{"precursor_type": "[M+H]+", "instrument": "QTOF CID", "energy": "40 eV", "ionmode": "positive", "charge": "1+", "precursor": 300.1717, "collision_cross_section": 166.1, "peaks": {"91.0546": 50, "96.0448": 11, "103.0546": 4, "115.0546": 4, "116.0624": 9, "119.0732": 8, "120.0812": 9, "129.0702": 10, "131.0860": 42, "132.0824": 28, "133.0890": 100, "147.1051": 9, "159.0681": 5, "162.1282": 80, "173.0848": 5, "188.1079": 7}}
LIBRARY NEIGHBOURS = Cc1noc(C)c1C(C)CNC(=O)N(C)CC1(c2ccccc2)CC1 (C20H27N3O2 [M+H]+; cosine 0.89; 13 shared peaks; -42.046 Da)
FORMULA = C17H21N3O2
FRAGMENTS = 162.1282 C11H16N+, 133.0890 C9H11N+, 91.0546 C7H7+
SMILES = Cc1cc(CNC(=O)N(C)CC2(c3ccccc3)CC2)on1
